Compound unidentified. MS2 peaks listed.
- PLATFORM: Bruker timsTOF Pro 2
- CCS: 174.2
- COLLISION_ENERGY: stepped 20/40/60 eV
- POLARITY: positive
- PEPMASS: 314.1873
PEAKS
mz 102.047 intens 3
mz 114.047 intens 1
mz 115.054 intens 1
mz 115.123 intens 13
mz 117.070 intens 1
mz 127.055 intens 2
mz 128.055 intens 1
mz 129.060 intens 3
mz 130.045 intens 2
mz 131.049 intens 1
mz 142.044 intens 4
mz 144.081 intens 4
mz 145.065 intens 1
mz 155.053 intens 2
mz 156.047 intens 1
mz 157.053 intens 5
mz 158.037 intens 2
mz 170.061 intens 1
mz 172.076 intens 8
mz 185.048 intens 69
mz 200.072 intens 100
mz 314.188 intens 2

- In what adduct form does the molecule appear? [M+H]+
- What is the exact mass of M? 313.1790
- Which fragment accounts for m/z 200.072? C12H10NO2+
- Formula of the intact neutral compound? C18H23N3O2
- Functional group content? amide, methoxy, tertiary amine, benzene ring, piperazine
- Elucidated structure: C(=O)(c1c[nH]cc1-c1ccccc1OC)N1CCN(C)CC1C
- State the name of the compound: 1-[4-(2-methoxyphenyl)-1H-pyrrole-3-carbonyl]-2,4-dimethylpiperazine
